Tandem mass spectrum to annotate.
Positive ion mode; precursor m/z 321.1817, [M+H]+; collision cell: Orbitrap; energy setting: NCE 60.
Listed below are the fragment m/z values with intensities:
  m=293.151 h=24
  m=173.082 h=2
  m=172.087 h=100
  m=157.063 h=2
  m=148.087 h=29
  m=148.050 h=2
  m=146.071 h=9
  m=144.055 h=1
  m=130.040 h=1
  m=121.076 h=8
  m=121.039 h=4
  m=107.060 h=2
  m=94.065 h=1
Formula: C18H20N6
Smiles: N#Cc1cccc(N2CCN(c3cc(C4CCC4)ncn3)CC2)n1
